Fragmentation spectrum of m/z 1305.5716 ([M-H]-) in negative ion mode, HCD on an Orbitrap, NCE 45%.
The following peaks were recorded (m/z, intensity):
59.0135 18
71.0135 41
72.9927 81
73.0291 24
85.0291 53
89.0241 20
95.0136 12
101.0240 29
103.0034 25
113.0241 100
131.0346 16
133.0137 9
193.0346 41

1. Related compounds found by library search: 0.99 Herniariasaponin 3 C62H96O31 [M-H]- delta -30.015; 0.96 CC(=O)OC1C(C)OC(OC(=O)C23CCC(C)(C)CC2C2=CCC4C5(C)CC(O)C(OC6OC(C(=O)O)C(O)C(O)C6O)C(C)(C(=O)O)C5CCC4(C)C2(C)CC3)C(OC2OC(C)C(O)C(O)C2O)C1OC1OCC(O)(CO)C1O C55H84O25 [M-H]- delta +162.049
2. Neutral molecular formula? C61H94O30
3. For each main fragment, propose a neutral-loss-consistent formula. 193.0346 C6H9O7-, 113.0241 C5H5O3-, 103.0034 C3H3O4-, 101.0240 C4H5O3-, 85.0291 C4H5O2-, 73.0291 C3H5O2-, 72.9927 C2HO3-, 71.0135 C3H3O2-
4. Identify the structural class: Terpene glycosides
5. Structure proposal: CC(=O)OC1C(C)OC(OC(=O)C23CCC(C)(C)CC2C2=CCC4C5(C)CC(O)C(OC6OC(C(=O)O)C(O)C(O)C6O)C(C)(C(=O)O)C5CCC4(C)C2(C)CC3)C(OC2OC(C)C(O)C(OC3OC(CO)C(O)C(O)C3O)C2O)C1OC1OCC(O)(CO)C1O
6. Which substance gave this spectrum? Herniariasaponin 7
